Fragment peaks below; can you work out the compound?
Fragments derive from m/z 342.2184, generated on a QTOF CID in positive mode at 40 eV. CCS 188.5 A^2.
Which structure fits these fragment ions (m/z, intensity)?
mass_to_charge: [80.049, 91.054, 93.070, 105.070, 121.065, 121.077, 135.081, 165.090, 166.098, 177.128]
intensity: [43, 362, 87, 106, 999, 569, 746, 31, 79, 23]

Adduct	[M+H]+
Formula	C20H27N3O2
Rdbe	9
Smiles	COc1ccccc1C(NC(=O)N(C)Cc1ccncc1)C(C)(C)C
